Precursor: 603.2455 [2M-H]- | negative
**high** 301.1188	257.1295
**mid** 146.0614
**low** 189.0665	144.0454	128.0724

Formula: C16H18N2O4
Fragments: 301.1188 C16H17N2O4-, 257.1295 C15H17N2O2-, 189.0665 C10H9N2O2-, 146.0614 C9H8NO-, 128.0724 C6H10NO2-
Smiles: O=C(O)CC1CCCN1C(=O)CN1Cc2ccccc2C1=O
Instrument: Bruker timsTOF Pro 2
Collision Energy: stepped 20/40/60 eV
Ccs: 234.5
